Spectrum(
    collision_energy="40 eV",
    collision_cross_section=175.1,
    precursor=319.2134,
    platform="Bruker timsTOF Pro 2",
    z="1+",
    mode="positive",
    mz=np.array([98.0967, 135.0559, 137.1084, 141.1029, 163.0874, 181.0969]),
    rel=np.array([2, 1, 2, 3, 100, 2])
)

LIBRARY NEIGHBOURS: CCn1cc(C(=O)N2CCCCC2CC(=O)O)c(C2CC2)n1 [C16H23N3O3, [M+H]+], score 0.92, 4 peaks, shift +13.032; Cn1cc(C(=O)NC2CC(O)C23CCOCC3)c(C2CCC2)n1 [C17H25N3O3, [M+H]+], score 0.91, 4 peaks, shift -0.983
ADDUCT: [M+H]+
FORMULA: C17H26N4O2
FRAGMENTS: 163.0874 C9H11N2O+
SMILES: Cn1nc2c(c1C(=O)N1CCCCCNC(=O)CC1)CCCC2
